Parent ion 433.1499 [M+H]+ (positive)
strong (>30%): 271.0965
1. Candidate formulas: C18H29ClN4O2S2 (+1.3 ppm), C22H24O9 (+1.4 ppm), C16H31ClFN2O4PS (+2.7 ppm), C12H22F6N4O6 (-4.0 ppm); 116 CHNOPSFCl formulas within 5 ppm
2. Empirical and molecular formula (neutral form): C22H24O9
3. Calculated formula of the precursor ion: C22H25O9+
4. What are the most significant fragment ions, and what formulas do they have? 271.0965 C16H15O4+
5. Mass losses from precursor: C6H10O5 (an anhydrohexose) to 271.0965
6. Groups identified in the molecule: ketone, alcohol, methoxy, glycoside, benzene ring
7. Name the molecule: 5-MethoxyPinocembroside
8. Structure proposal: COc1cc(OC2OC(CO)C(O)C(O)C2O)cc2c1C(=O)CC(c1ccccc1)O2
9. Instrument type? Orbitrap ID-X
10. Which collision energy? NCE 15%
